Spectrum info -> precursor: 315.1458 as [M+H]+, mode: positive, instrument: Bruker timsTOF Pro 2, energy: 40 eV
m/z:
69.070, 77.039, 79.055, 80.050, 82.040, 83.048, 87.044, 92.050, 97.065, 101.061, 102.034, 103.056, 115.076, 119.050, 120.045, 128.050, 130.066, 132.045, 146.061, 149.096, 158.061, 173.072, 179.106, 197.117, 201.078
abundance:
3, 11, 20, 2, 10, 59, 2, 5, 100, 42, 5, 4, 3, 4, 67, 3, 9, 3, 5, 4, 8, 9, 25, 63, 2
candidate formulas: C16H18N4O3 (+2.0 ppm), C12H23FO8 (+2.6 ppm), C11H19ClN8O (+4.7 ppm), C13H24F2O4S (+7.0 ppm); 41 CHNOPSFCl formulas within 10 ppm
formula: C16H18N4O3
smiles: N#Cc1ccccc1OCc1cn(CC2(O)CCCOC2)nn1
name: 2-({1-[(3-hydroxyoxan-3-yl)methyl]-1H-1,2,3-triazol-4-yl}methoxy)benzonitrile
